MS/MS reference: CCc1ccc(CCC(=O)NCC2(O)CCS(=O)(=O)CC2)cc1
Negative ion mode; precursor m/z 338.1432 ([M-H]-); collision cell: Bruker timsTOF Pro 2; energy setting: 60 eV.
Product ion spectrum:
msms = [
    (63.9621,100),
    (64.9695,29),
    (74.9902,20),
    (82.0311,11),
    (84.0452,24),
    (86.0624,21),
    (93.0035,25),
    (93.0379,8),
    (98.0245,15),
    (114.0944,15),
    (131.0873,15),
    (159.0812,24),
    (176.1085,13)
]
CCS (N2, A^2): 184.8
